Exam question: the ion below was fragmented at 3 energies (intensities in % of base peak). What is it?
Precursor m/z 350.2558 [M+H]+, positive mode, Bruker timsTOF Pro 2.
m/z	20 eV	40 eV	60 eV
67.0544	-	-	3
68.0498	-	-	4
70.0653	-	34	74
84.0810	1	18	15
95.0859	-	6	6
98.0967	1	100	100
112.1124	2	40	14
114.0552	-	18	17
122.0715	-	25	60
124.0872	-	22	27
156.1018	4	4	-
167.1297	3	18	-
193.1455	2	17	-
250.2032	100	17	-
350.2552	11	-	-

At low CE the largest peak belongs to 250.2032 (C13H24N5+); by high CE, 98.0967 (C6H12N+) is largest.
Question: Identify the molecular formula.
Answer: C18H31N5O2
Question: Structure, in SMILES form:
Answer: CC(CC1CCCN1C(=O)OC(C)(C)C)NC1CCCn2ncnc21
